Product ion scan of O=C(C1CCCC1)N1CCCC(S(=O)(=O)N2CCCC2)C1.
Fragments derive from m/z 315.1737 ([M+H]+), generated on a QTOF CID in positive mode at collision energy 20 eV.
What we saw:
peak_mz  Relative intensity [%]  Annotation
84.081  38  C5H10N+
97.065  4  C6H9O+
180.139  43  C11H18NO+
219.117  100  C9H19N2O2S+
244.102  36  C11H18NO3S+
315.174  95  C15H27N2O3S+
CCS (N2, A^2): 255.2
